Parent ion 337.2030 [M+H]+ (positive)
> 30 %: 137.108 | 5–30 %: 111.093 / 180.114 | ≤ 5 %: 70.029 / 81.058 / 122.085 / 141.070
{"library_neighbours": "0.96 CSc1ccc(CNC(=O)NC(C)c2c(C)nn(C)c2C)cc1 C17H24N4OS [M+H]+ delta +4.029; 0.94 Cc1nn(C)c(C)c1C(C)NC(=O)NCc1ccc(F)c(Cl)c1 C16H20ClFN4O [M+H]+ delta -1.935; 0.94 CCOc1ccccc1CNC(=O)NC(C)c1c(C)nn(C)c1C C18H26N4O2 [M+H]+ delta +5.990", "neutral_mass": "336.1950", "candidate_formulas": "C12H26ClFN8 (+1.3 ppm), C20H24N4O (+2.1 ppm), C16H30ClFN2O2 (-6.7 ppm); 25 CHNOPSFCl formulas within 10 ppm", "formula": "C20H24N4O", "rdbe": "11", "groups": "urea, benzene ring, pyrazole", "smiles": "Cc1nn(C)c(C)c1C(C)NC(=O)NCc1ccc2ccccc2c1", "instrument": "Bruker timsTOF Pro 2", "collision_energy": "40 eV", "ccs": "174.5"}
